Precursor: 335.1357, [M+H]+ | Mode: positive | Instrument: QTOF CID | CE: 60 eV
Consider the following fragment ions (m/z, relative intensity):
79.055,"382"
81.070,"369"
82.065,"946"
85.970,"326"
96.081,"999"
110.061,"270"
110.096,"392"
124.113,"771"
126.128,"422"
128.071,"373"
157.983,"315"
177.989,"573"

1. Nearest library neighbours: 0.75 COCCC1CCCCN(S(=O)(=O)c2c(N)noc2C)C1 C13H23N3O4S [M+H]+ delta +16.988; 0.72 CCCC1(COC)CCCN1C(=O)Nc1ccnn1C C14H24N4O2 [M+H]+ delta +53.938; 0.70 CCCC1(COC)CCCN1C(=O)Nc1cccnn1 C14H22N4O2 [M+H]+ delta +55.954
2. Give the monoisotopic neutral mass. 334.1275
3. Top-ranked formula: C13H20F2N4O2S
4. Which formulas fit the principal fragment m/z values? 177.989 C4H2F2N3OS+, 126.128 C8H16N+, 124.113 C8H14N+, 110.096 C7H12N+, 96.081 C6H10N+, 82.065 C5H8N+, 81.070 C6H9+, 79.055 C6H7+
5. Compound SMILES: CCCC1(COC)CCCN1C(=O)Nc1nnc(C(F)F)s1
6. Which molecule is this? N-[5-(difluoromethyl)-1,3,4-thiadiazol-2-yl]-2-(methoxymethyl)-2-propylpyrrolidine-1-carboxamide
